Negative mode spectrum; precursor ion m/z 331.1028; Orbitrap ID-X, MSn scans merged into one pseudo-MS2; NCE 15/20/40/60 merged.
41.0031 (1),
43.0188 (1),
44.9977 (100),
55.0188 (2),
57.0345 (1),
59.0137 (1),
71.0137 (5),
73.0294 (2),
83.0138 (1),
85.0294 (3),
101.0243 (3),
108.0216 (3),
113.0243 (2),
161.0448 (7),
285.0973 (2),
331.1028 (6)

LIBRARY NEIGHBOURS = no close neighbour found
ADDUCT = [M+HCOO]-
NEUTRAL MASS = 286.1053
CANDIDATE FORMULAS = C8H19ClN4O5 (+0.7 ppm), C12H13F3N4O (+1.6 ppm), C13H18O7 (-2.3 ppm), C10H18F3N2O2P (-4.2 ppm), C11H18ClF3N2O (-4.8 ppm); 17 CHNOPSFCl formulas within 5 ppm
FORMULA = C13H18O7
CLASS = Organic oxygen compounds / Organooxygen compounds
NP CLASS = Shikimates and Phenylpropanoids > Phenylpropanoids (C6-C3)
SMILES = COc1ccc(OC2OC(CO)C(O)C(O)C2O)cc1
NAME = Methylarbutin
REPORTED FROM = Arctostaphylos uva-ursi
